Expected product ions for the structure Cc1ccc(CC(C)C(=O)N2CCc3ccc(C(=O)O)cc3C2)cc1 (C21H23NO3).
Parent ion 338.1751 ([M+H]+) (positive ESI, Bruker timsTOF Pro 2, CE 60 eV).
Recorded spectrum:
m/z (Th)	77.0391	79.0548	103.0547	105.0704	115.0547	117.0681	142.0657	176.0711
Rel. Int.	0.14	0.15	0.12	1.00	0.08	0.07	0.05	0.10
assignment	C6H5+	C6H7+	C8H7+	C8H9+	C9H7+	-	C10H8N+	C10H10NO2+
Collision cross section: 180.4
